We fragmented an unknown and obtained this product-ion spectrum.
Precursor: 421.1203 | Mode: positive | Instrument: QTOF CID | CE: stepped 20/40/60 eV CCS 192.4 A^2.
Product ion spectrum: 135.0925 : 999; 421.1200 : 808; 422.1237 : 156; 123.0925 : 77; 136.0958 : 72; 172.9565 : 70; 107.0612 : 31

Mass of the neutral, [M+H]+ basis: 421.1203 - 1.0073 = 420.1130 Da
Neutral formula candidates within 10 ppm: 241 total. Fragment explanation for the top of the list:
C18H20F4N2O3S -0.1 ppm, 89%
C14H20N4O11 +0.4 ppm, 89%
C15H24N4O6S2 -1.7 ppm, 89%
C20H22Cl2N4O2 +2.5 ppm, 89%
Tie-break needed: C20H22Cl2N4O2 = C14H20N4O11 on fragment coverage. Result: C20H22Cl2N4O2 (+2.5 ppm, RDBE 11).
Interpreting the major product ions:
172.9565 C7H3Cl2O+, loss of C13H20N4O
135.0925 C8H11N2+, loss of C12H12Cl2N2O2
123.0925 C7H11N2+, loss of C13H12Cl2N2O2
107.0612 C6H7N2+, loss of C14H16Cl2N2O2
Note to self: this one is c1(CNC(=O)C2CCCN2C(=O)c2ccc(Cl)c(Cl)c2)cnc2n1CCCC2, C20H22Cl2N4O2.
